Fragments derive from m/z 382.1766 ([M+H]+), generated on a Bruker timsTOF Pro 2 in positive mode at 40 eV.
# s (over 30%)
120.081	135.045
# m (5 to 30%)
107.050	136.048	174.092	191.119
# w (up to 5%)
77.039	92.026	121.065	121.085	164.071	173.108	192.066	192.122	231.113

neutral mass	381.1689
precursor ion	C21H24N3O4+
fragments	191.119 C11H15N2O+; 174.092 C11H12NO+; 135.045 C8H7O2+; 120.081 C8H10N+; 107.050 C7H7O+
diagnostic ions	135.045 = methylenedioxybenzyl or methoxybenzoyl; 77.039 = phenyl
formula	C21H23N3O4
rdbe	12
groups	amide; lactam; methoxy; benzene ring
smiles	COc1cccc(C(=O)NCC(=O)NC2CC(C)N(c3ccccc3)C2=O)c1
name	2-[(3-methoxyphenyl)formamido]-N-(5-methyl-2-oxo-1-phenylpyrrolidin-3-yl)acetamide
